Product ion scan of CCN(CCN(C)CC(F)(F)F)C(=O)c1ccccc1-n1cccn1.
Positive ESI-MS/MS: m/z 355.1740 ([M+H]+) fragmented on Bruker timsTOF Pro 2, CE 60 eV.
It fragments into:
above 30% of base peak: 116.0500	171.0561
5-30%: 89.0387	102.0341	128.0499	130.0302	143.0611	144.0452	145.0406	153.0454	170.0719
Collision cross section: 171.6
